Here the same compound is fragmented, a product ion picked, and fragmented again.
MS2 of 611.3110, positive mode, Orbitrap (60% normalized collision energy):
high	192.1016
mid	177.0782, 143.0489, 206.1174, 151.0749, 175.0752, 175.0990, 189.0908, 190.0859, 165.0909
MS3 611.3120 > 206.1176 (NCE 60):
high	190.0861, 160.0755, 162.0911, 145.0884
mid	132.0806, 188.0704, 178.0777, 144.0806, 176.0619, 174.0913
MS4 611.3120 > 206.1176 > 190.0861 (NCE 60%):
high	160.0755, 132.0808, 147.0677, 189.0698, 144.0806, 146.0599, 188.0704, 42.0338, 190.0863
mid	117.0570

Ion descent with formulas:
C37H43N2O6+ -(C25H27NO4)-> C12H16NO2+ -(CH4)-> C11H12NO2+
adduct: [M+H]+
formula: C37H42N2O6
class: Isoquinolines and derivatives / Benzylisoquinolines
smiles: COc1cc2c(cc1O)C(Cc1ccc(O)c(Oc3ccc(CC4c5cc(OC)c(OC)cc5CCN4C)cc3)c1)N(C)CC2
name: Daurisoline
